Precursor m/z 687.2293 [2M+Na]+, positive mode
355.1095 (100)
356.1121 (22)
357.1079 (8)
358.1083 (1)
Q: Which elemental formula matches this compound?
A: C17H20N2O3S
Q: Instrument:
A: Bruker timsTOF Pro 2
Q: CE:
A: stepped 20/40/60 eV
Q: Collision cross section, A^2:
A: 244.4
